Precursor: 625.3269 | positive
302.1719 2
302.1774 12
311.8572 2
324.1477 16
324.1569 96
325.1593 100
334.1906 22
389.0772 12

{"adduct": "[2M+Na]+", "formula": "C18H23NO3", "precursor_ion": "C36H46N2NaO6+", "fragments": "324.1569 C18H23NNaO3+", "instrument": "Bruker timsTOF Pro 2", "collision_energy": "20 eV", "ccs": "236.2"}
